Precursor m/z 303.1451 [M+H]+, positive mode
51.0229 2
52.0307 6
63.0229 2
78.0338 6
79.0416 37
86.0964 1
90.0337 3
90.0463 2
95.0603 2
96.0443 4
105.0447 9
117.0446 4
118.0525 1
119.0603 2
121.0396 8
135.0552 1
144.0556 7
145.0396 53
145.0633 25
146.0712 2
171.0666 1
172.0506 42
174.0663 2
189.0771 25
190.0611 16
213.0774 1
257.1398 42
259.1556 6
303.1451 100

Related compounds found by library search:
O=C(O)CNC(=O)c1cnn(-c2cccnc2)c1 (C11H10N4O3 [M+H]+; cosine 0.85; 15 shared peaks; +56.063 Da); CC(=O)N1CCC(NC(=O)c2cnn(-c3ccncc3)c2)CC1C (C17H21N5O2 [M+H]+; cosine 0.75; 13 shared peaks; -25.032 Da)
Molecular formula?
C15H18N4O3
Assigned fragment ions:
257.1398 C14H17N4O+, 189.0771 C9H9N4O+, 172.0506 C9H6N3O+, 145.0633 C8H7N3+, 79.0416 C5H5N+
Structure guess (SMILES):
CCC(C)C(NC(=O)c1cnn(-c2cccnc2)c1)C(=O)O
Instrument:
Orbitrap ID-X, MSn scans merged into one pseudo-MS2
CE:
merged NCE 20/40/45/60
